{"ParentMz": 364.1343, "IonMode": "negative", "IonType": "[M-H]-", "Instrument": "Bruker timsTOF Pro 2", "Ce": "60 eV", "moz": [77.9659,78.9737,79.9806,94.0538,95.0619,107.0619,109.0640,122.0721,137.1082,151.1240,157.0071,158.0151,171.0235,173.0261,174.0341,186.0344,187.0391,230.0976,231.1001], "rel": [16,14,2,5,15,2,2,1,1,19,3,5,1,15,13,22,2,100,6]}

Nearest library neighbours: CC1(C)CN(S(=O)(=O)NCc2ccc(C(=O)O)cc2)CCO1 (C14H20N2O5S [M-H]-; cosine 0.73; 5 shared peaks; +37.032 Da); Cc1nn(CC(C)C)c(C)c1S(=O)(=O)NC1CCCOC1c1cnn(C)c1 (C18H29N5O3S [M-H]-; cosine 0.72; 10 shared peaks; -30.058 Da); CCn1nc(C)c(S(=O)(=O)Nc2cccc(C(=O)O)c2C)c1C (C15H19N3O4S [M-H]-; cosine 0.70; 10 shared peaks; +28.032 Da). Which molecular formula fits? C17H23N3O4S. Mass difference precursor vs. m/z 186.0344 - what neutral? C11H14O2. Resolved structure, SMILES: Cc1nn(CC(C)C)c(C)c1S(=O)(=O)NCc1ccc(C(=O)O)cc1.
